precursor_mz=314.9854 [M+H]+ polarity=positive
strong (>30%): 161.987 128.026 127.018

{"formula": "C13H9Cl3N2O", "precursor_ion": "C13H10Cl3N2O+", "fragments": "161.987 C6H6Cl2N+; 128.026 C6H7ClN+", "groups": "urea, benzene ring, aryl chloride", "name": "Triclocarban", "smiles": "O=C(Nc1ccc(Cl)cc1)Nc1ccc(Cl)c(Cl)c1", "instrument": "Orbitrap ID-X", "collision_energy": "NCE 30"}
